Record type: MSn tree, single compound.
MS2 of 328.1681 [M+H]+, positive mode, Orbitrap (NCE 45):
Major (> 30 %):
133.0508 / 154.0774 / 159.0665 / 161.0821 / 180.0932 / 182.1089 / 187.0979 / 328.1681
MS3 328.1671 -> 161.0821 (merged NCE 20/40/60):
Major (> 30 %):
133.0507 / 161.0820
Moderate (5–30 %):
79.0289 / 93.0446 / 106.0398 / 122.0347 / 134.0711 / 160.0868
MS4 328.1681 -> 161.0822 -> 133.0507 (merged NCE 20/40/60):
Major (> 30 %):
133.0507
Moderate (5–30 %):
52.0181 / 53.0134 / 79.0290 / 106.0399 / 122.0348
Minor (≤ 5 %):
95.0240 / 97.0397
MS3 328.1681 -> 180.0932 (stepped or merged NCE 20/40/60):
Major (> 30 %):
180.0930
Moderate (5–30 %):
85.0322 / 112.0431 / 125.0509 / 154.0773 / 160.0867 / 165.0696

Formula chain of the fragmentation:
C16H19FN7+ -(C8H10FN3)-> C8H9N4+ -(C2H4)-> C6H5N4+
C16H19FN7+ -(C7H8N4)-> C9H11FN3+
{"formula": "C16H18FN7", "smiles": "CCc1ncnc(N2CCCN(c3nccc(C#N)n3)CC2)c1F"}
